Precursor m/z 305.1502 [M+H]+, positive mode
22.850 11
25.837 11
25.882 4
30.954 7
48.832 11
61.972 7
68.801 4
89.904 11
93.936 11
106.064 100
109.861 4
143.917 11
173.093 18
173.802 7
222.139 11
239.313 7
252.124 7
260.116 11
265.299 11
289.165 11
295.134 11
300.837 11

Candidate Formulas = C16H20N2O4 (+2.0 ppm), C19H19F3 (-3.2 ppm), C16H20F4O (-6.9 ppm); 29 CHNOPSFCl formulas within 10 ppm
Formula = C16H20N2O4
Name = 2-[N-cyclopropyl-2-(4-acetamidophenyl)acetamido]propanoic acid
Smiles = CC(=O)Nc1ccc(CC(=O)N(C2CC2)C(C)C(=O)O)cc1
Instrument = Bruker timsTOF Pro 2
Collision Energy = 60 eV
Ccs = 185.2
